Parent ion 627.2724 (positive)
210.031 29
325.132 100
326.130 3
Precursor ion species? [2M+Na]+
Which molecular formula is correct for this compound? C12H22N4O3S
Precursor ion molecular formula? C24H44N8NaO6S2+
Resolved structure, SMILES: Cc1nc(S(=O)(=O)NCCC(=O)N(CC)CC)cn1C
Which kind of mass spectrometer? Bruker timsTOF Pro 2
CE: 60 eV
CCS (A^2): 293.2
